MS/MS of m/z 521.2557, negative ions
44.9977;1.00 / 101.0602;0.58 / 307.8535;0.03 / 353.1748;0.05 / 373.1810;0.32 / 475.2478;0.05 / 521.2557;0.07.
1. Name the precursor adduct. [M+HCOO]-
2. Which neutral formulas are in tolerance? C27H37FO6 (+0.2 ppm), C22H38ClFN4O4 (+2.0 ppm), C25H42F2O2S2 (-4.1 ppm), C20H42F2N2O4S2 (+4.4 ppm); 80 CHNOPSFCl formulas within 5 ppm
3. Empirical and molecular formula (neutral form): C27H37FO6
4. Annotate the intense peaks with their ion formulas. 475.2478 C27H36FO6-; 353.1748 C22H25O4-; 101.0602 C5H9O2-; 44.9977 CHO2-
5. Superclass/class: Steroids and steroid derivatives / Hydroxysteroids
6. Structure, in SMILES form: CCCCC(=O)OC1(C(=O)CO)C(C)CC2C3CCC4=CC(=O)C=CC4(C)C3(F)C(O)CC21C
7. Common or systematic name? Betamethasone valerate
8. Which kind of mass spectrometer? Orbitrap ID-X
9. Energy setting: 20% (normalized)
